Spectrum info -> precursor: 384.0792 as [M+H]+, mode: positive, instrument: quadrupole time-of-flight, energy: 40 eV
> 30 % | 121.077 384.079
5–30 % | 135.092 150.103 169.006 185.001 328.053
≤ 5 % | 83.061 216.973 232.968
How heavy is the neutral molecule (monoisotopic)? 383.0707
Annotation, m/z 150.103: C8H12N3+
Which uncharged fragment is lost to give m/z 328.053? C3H4O
Give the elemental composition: C16H18ClN3O4S
What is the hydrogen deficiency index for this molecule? 9
Output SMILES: C1Cn2ccnc2CC1CNS(=O)(=O)c1cc2c(cc1Cl)OCCO2
